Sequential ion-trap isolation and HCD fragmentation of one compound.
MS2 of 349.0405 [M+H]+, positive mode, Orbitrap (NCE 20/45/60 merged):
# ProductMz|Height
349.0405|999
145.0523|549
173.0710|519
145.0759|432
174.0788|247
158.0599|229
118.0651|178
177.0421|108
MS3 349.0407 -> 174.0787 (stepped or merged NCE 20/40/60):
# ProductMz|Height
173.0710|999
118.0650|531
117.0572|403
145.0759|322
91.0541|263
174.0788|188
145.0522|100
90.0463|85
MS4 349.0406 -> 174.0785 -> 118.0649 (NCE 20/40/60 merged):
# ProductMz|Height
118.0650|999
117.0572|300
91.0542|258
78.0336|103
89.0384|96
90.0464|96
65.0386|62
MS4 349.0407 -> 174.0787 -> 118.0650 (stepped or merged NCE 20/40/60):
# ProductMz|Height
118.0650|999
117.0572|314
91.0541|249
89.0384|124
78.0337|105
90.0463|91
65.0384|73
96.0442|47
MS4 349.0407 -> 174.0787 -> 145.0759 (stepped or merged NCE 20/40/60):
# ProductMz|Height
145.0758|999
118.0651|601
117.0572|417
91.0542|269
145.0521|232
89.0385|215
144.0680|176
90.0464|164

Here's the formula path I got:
C16H14ClN2O3S+ -(C6H4ClO2S)-> C10H10N2O+ -(C2H2NO)-> C8H8N+
C16H14ClN2O3S+ -(C6H4ClO2S)-> C10H10N2O+ -(C2H2NO)-> C8H8N+
C16H14ClN2O3S+ -(C6H4ClO2S)-> C10H10N2O+ -(CHO)-> C9H9N2+
Q: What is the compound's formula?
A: C16H13ClN2O3S
Q: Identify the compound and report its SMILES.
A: O=S(=O)(NCc1ccc(-c2ccoc2)nc1)c1ccccc1Cl
